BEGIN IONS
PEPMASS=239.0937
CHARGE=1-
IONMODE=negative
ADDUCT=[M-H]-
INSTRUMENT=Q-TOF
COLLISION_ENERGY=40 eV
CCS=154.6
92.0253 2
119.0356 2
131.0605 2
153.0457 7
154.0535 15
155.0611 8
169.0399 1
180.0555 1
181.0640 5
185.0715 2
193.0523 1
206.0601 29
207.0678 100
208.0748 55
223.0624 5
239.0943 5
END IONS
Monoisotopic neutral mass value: 240.1011
Which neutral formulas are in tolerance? C13H12N4O (-0.6 ppm), C5H14ClFN8 (-1.8 ppm), C10H13FN4O2 (-5.3 ppm); 14 CHNOPSFCl formulas within 10 ppm
Anyone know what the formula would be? C13H12N4O
Product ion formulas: 208.0748 C12H8N4-; 207.0678 C12H7N4-; 206.0601 C12H6N4-
Structure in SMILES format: COCc1cccc(Nc2cncc(C#N)n2)c1
